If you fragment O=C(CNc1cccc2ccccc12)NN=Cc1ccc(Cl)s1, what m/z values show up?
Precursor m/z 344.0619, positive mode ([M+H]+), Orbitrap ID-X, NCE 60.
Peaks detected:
over 30% at m/z 156.081	129.070.
5 to 30% at m/z 143.073	143.967	184.076	160.993	154.065	128.062	181.076.
up to 5% at m/z 144.975	172.994	43.029	97.010	155.049.
